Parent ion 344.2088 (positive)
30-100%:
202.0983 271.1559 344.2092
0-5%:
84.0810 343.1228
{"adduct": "[M+H]+", "candidate_formulas": "C18H25N5O2 (+2.0 ppm), C17H30ClN3O2 (-3.3 ppm), C16H24F3N5 (+9.2 ppm); 29 CHNOPSFCl formulas within 10 ppm", "formula": "C18H25N5O2", "fragments": "271.1559 C15H19N4O+; 202.0983 C11H12N3O+", "smiles": "CN(C)C(=O)C1CCCN1CCCNC(=O)c1n[nH]c2ccccc12", "name": "N-{3-[2-(dimethylcarbamoyl)pyrrolidin-1-yl]propyl}-1H-indazole-3-carboxamide", "instrument": "Bruker timsTOF Pro 2", "collision_energy": "20 eV", "ccs": "184.8"}
